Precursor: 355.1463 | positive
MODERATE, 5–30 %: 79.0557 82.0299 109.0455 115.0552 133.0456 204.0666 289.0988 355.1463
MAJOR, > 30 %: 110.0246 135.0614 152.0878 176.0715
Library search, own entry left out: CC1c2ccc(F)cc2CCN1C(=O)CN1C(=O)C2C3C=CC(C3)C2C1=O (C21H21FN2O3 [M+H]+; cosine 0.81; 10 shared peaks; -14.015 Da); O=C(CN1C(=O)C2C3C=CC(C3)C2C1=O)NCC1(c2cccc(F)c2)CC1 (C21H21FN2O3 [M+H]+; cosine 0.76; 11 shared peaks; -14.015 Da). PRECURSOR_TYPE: [M+H]+. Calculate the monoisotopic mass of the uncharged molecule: 354.1380. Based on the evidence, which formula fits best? C20H19FN2O3. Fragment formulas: 289.0988 C15H14FN2O3+; 204.0666 C11H10NO3+; 152.0878 C9H11FN+; 135.0614 C9H8F+; 133.0456 C9H6F+. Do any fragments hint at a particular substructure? 109.0455 = fluorobenzyl. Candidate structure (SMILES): O=C(CN1C(=O)C2C3C=CC(C3)C2C1=O)NC1(c2ccc(F)cc2)CC1. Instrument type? Bruker timsTOF Pro 2. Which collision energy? 20/40/60 eV combined. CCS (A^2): 181.6.
